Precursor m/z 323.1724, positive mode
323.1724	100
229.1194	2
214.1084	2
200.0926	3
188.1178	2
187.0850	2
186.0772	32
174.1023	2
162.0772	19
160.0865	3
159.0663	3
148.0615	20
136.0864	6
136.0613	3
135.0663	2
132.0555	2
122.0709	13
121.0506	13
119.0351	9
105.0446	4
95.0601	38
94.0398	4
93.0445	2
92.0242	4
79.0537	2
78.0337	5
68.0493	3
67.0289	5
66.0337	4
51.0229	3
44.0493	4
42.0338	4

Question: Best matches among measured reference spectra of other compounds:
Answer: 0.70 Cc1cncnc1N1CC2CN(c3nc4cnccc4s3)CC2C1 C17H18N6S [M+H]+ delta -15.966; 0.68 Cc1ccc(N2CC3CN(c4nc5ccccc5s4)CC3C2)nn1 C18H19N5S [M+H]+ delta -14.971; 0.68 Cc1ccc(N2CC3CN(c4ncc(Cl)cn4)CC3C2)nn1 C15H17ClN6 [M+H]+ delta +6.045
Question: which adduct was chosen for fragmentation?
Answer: [M+H]+
Question: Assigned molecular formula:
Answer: C16H18N8
Question: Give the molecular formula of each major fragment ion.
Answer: 186.0772 C9H8N5+; 148.0615 C6H6N5+; 95.0601 C5H7N2+
Question: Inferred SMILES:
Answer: Cc1cc(N2CC3CN(c4ncnc5nc[nH]c45)CC3C2)ncn1
Question: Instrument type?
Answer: Orbitrap ID-X, MSn scans merged into one pseudo-MS2
Question: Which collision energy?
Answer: stepped or merged NCE 20/40/60
